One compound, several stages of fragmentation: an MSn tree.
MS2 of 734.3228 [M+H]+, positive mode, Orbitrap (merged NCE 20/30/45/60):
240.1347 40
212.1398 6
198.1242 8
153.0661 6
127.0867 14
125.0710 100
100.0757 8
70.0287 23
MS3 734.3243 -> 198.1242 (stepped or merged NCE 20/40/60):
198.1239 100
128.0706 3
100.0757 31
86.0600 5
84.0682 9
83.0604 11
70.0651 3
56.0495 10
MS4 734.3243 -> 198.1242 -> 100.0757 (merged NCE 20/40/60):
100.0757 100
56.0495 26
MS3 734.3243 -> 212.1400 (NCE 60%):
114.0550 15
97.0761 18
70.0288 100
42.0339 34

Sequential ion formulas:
C40H50Cl2N5O4+ -(C31H34Cl2N2O2)-> C9H16N3O2+ -(C4H6N2O)-> C5H10NO+
C40H50Cl2N5O4+ -(C30H32Cl2N2O2)-> C10H18N3O2+
1. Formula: C40H49Cl2N5O4
2. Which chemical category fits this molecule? Phenylpropanoids and polyketides > Stilbenes
3. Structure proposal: C1CN(C(=O)CN2CCN(C(=O)N3C(c4ccc(C(C)(C)C)cc4OCC)=NC(C)(c4ccc(Cl)cc4)C3(C)c3ccc(Cl)cc3)CC2)CCO1
